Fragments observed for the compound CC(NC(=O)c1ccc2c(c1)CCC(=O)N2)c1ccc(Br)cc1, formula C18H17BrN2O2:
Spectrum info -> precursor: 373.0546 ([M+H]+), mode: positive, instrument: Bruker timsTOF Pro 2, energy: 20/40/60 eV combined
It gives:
tall, > 30 %	104.0624, 182.9809, 191.0823
medium, 5–30 %	78.0467, 103.0546, 148.0764, 174.0558, 373.0549
short, ≤ 5 %	118.0654, 146.0604
